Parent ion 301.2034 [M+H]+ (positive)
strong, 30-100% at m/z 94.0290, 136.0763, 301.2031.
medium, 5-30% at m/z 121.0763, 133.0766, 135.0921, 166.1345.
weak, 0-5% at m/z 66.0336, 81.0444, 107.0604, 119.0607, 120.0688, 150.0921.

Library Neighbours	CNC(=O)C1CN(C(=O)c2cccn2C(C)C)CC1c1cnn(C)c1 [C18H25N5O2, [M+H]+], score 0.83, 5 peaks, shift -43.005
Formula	C17H24N4O
Groups	amide, imidazole
Smiles	CC(C)n1cccc1C(=O)N(C)CC1CCc2nccn2C1
Instrument	Bruker timsTOF Pro 2
Collision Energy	20/40/60 eV combined
Ccs	173.2
